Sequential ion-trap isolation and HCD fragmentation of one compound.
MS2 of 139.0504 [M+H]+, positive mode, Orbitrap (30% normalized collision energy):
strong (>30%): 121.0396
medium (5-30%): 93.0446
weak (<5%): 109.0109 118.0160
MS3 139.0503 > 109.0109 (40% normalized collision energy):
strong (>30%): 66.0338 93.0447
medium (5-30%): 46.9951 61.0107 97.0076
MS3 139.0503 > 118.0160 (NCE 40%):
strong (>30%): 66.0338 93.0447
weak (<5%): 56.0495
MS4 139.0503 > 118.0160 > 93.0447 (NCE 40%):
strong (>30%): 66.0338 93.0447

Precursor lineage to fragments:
C6H7N2O2+ -(H5O)-> C6H2N2O+
MolecularFormula:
C6H6N2O2
Predicted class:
Imidazoles
Can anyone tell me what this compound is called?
urocanic acid
Enter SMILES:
c1nc[nH]c1C=CC(=O)O
It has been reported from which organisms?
Homo sapiens
